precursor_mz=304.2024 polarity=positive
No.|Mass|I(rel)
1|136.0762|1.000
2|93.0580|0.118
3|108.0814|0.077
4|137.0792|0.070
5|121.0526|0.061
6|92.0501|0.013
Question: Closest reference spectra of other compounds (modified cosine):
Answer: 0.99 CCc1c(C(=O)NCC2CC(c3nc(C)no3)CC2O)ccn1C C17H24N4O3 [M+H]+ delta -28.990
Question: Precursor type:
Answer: [M+H]+
Question: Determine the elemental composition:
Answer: C17H25N3O2
Question: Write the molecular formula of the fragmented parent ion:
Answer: C17H26N3O2+
Question: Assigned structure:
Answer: CCc1c(C(=O)N2CCC(N3CCCC3=O)CC2)ccn1C
Question: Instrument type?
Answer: Bruker timsTOF Pro 2
Question: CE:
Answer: 20/40/60 eV combined
Question: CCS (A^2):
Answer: 172.4
